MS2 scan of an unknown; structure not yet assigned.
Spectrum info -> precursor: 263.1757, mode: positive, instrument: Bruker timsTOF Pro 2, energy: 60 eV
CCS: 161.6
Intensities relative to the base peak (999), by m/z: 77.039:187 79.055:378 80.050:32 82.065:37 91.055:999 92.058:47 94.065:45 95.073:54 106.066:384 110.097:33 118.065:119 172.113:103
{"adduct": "[M+H]+", "formula": "C15H22N2O2", "name": "2-amino-1-[4-(1-hydroxyethyl)piperidin-1-yl]-2-phenylethan-1-one", "smiles": "CC(O)C1CCN(C(=O)C(N)c2ccccc2)CC1"}
